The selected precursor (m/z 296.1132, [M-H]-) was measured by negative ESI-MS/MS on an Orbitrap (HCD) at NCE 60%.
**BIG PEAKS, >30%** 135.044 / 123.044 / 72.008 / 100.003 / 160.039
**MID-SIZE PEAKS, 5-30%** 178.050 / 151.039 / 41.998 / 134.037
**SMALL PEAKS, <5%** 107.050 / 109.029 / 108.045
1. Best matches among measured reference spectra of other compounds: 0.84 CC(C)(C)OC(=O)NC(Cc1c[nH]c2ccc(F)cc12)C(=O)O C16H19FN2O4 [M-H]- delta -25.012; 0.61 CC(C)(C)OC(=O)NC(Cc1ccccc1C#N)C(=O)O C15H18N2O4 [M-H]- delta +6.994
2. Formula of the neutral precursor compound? C14H19NO6
3. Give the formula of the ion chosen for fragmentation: C14H18NO6-
4. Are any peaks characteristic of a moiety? 41.998 = cyanate
5. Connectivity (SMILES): CC(C)(C)OC(=O)NC(Cc1ccc(O)c(O)c1)C(=O)O
